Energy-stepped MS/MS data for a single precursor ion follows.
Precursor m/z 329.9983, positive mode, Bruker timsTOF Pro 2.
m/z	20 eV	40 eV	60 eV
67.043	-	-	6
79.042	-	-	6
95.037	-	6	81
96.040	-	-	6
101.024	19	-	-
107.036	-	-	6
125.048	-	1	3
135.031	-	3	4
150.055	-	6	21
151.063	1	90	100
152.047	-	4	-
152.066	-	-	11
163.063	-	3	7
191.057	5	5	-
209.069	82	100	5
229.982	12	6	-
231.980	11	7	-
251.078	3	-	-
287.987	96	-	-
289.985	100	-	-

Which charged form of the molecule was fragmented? [M+H]+. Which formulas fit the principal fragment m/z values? 287.987 C10H11BrNO4+; 229.982 C8H9BrNO2+; 209.069 C10H11NO4+; 151.063 C8H9NO2+; 150.055 C8H8NO2+; 101.024 C4H5O3+. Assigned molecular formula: C12H12BrNO5. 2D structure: CC(=O)OCC(=O)Nc1cc2c(cc1Br)OCCO2.
